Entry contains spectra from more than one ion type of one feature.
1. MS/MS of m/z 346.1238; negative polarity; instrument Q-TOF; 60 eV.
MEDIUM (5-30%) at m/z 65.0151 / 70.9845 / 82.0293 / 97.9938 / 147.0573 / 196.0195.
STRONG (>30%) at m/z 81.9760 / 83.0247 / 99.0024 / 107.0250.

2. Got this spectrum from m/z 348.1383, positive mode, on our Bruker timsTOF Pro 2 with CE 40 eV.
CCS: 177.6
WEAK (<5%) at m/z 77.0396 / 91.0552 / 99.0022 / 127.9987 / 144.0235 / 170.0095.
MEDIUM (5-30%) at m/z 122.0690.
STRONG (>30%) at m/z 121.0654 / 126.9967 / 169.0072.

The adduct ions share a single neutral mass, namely 347.1311 from 346.1238 as [M-H]-; 347.1310 from 348.1383 as [M+H]+.
Formula: C17H21N3O3S
Fragments: from the [M+H]+ precursor, 169.0072 C6H5N2O2S+; 126.9967 C4H3N2OS+; 121.0654 C8H9O+
Smiles: COc1ccc(CCC(C)NC(=O)c2csc(NC(C)=O)n2)cc1
